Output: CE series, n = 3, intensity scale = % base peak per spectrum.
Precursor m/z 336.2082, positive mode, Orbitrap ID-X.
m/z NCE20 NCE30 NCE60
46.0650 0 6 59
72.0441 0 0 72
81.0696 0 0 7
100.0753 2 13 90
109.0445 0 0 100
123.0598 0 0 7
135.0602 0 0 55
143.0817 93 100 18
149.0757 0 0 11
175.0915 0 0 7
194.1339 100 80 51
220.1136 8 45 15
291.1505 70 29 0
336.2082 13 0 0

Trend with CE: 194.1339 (C12H17FN+) dominant early, 109.0445 (C7H6F+) dominant late.
1. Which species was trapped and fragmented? [M+H]+
2. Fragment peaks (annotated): 291.1505 C16H20FN2O2+, 220.1136 C13H15FNO+, 194.1339 C12H17FN+, 149.0757 C10H10F+, 143.0817 C6H11N2O2+, 135.0602 C9H8F+, 109.0445 C7H6F+, 100.0753 C5H10NO+
3. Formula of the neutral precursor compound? C18H26FN3O2
4. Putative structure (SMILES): CN(C)C(=O)CCNC(=O)N1CCC(Cc2cccc(F)c2)CC1
